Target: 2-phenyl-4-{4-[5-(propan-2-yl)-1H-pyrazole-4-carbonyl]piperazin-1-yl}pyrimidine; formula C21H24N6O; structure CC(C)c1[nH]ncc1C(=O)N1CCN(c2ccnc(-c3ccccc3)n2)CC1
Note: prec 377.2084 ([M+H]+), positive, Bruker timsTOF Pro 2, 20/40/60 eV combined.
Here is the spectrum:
| Peak m/z | Intensity |
| ----- | ----- |
| 119.061 | 22 |
| 135.056 | 26 |
| 137.072 | 241 |
| 172.089 | 26 |
| 184.088 | 22 |
| 198.103 | 137 |
| 206.130 | 107 |
| 241.146 | 252 |
| 377.211 | 999 |
CCS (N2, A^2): 200.7
